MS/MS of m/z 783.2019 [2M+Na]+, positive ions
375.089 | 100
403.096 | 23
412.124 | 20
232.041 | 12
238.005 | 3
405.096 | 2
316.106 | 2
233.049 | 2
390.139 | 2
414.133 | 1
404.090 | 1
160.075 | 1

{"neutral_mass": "380.1055", "formula": "C18H16N6O2S", "groups": "amide; methoxy; thioether; benzene ring; pyrimidine", "smiles": "COc1ccccc1CNC(=O)CSc1nc2ccccc2c2nnnn12", "instrument": "Bruker timsTOF Pro 2", "collision_energy": "40 eV", "ccs": "261.5"}
